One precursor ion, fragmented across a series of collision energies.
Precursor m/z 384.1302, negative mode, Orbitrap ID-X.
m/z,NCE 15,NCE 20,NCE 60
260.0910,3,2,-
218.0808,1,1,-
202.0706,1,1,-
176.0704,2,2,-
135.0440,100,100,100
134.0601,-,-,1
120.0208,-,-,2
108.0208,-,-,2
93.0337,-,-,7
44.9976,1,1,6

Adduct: [M+HCOO]-
Formula: C16H21NO7
Smiles: CC(=O)NC1C(Oc2ccc(C(C)=O)cc2)OC(CO)C(O)C1O
